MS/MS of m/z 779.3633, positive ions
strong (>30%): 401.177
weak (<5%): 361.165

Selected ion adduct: [2M+Na]+
Chemical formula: C19H24F2N4O2
Precursor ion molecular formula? C38H48F4N8NaO4+
MS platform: Bruker timsTOF Pro 2
Which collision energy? 40 eV
CCS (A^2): 263.6
